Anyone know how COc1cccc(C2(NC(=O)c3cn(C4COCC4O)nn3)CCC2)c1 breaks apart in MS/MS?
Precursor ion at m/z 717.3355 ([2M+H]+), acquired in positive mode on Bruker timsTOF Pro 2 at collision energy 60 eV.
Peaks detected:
strong (>30%): 133.0676 161.0976 [C11H13O+]
medium (5-30%): 85.0403 161.0920 162.0922 [C10H12NO+] 199.0842 [C7H11N4O3+]
